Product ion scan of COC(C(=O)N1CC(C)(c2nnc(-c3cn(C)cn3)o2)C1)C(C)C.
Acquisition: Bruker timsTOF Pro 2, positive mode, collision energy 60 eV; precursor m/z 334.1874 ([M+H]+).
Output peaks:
87.0808 / 57 (C5H11O+)
93.0576 / 9 (C6H7N+)
94.0659 / 11 (C6H8N+)
95.0618 / 27 (C5H7N2+)
97.0398 / 18 (C4H5N2O+)
108.0564 / 100 (C5H6N3+)
109.0405 / 70 (C5H5N2O+)
120.0699 / 9
124.0516 / 16
133.0770 / 8
163.0988 / 26 (C8H11N4+)
191.0928 / 35 (C9H11N4O+)
